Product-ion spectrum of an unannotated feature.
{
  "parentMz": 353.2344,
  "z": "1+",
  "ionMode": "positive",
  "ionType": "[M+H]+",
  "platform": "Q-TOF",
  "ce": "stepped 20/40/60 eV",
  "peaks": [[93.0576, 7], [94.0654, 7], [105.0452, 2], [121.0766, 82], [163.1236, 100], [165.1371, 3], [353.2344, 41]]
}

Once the [M+H]+ adduct is accounted for, M = 353.2344 - 1.0073 = 352.2271 Da.
26 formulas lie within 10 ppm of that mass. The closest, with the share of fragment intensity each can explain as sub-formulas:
C18H29FN4O2 -0.9 ppm, 98%
C21H28N4O +2.3 ppm, 98%
C19H33N2O2P -2.4 ppm, 98%
C20H33ClN2O -2.9 ppm, 98%
C14H25FN10 +6.7 ppm, 98%
Coverage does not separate C21H28N4O from C14H25FN10; the formula is C21H28N4O (+2.3 ppm, RDBE 10).
Product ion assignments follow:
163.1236 C10H15N2+, loss of C11H14N2O
121.0766 C7H9N2+, loss of C14H20N2O
94.0654 C6H8N+, loss of C15H21N3O
93.0576 C6H7N+, loss of C15H22N3O
Fragment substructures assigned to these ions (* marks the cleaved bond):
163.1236 *Cc1ccc(N(C)C(C)C)nc1
121.0766 *Cc1ccc(N(*)C)nc1
94.0654 *Cc1ccc(*)nc1
93.0576 *Cc1ccc(*)nc1
The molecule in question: 1-({6-[methyl(propan-2-yl)amino]pyridin-3-yl}methyl)-7-phenyl-1,4-diazepan-5-one (C21H28N4O), SMILES CC(C)N(C)c1ccc(CN2CCNC(=O)CC2c2ccccc2)cn1.
